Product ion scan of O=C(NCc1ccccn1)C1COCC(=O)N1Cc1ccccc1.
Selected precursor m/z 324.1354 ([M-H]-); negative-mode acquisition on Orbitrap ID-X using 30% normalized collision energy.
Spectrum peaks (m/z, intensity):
Big peaks [>30%]: 132.0811, 133.0400, 324.1343
Mid-size peaks [5-30%]: 164.0708, 165.0659, 172.0761, 176.0709, 190.0862
